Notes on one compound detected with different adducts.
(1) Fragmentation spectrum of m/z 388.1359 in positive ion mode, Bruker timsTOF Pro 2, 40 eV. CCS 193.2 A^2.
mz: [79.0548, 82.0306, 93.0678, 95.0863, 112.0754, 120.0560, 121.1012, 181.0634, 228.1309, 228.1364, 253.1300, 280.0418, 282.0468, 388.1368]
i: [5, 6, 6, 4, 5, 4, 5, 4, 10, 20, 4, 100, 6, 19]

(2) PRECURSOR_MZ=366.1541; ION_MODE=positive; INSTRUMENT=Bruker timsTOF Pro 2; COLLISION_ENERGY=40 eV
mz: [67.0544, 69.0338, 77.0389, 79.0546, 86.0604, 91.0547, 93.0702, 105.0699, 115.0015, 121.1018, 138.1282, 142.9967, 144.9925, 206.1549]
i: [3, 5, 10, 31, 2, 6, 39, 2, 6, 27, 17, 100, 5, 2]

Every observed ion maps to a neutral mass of 365.1467 from 388.1359 as [M+Na]+, 365.1468 from 366.1541 as [M+H]+.
Q: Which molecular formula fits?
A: C19H24FNO3S
Q: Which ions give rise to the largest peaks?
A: from the [M+H]+ precursor, 142.9967 C6H4FOS+; 138.1282 C9H16N+; 93.0702 C7H9+; 79.0546 C6H7+; 77.0389 C6H5+
Q: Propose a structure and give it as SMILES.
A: CC(CC(=O)N1CC2(CCC2)C1C1CC1)S(=O)(=O)c1ccc(F)cc1
